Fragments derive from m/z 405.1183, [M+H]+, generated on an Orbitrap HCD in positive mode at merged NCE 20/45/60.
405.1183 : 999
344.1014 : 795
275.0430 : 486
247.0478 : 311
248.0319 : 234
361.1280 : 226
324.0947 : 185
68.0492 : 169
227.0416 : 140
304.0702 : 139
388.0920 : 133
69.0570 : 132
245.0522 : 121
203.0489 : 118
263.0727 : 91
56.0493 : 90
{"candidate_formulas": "C24H21ClN2S (-0.9 ppm), C19H15F3N4O3 (+3.5 ppm), C12H23F2N4O5PS (+3.8 ppm); 101 CHNOPSFCl formulas within 5 ppm", "formula": "C19H15F3N4O3", "class": "Organoheterocyclic compounds > Diazanaphthalenes > Naphthyridines", "smiles": "NC1CCN(c2nc3c(cc2F)c(=O)c(C(=O)O)cn3-c2ccc(F)cc2F)C1", "name": "Tosufloxacin"}
